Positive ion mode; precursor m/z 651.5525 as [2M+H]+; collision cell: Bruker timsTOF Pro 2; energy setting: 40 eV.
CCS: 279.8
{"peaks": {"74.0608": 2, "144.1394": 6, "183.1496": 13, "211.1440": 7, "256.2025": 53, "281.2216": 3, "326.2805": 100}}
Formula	C18H35N3O2
Rdbe	3
Groups	tertiary amine; urea
Smiles	CCC(C)(C)OC1CN(C(=O)NC2CCC(CN(C)C)CC2)C1
